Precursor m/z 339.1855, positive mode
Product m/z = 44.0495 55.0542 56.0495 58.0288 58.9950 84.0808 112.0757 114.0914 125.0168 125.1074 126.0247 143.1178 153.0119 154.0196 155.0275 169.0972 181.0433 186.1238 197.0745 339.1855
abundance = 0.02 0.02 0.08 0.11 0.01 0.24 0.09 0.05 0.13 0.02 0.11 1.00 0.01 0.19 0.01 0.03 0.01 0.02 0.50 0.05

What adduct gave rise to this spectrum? [M+H]+. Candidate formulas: C9H26N10S2 (-0.3 ppm), C16H26N4O2S (+1.7 ppm), C15H28ClFN2O3 (+2.9 ppm), C13H24F6N2O (-3.1 ppm); 18 CHNOPSFCl formulas within 5 ppm. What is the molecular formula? C16H26N4O2S. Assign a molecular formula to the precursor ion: C16H27N4O2S+. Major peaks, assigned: 197.0745 C9H13N2OS+; 154.0196 C6H6N2OS+; 143.1178 C7H15N2O+; 125.0168 C5H5N2S+; 84.0808 C5H10N+. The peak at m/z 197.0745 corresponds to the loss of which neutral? C7H14N2O. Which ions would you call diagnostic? 84.0808 = tetrahydropyridinium (piperidine type). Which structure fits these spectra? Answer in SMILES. CNC(=O)C1CCCN(C(=O)Nc2sc(C)nc2CC(C)C)C1. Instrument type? Orbitrap ID-X, MSn scans merged into one pseudo-MS2. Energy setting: NCE 15/20/40/60 merged.
